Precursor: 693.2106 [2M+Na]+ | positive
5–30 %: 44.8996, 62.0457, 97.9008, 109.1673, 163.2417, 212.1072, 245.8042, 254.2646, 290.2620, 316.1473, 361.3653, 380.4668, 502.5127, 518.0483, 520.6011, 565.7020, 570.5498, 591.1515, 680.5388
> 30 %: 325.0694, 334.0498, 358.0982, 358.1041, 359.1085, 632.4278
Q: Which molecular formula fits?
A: C16H18FN3O2S
Q: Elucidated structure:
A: CSCC1CCCN1C(=O)c1nn(-c2cccc(F)c2)cc1O
Q: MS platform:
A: Bruker timsTOF Pro 2
Q: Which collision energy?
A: 20/40/60 eV combined
Q: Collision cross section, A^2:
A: 239.3
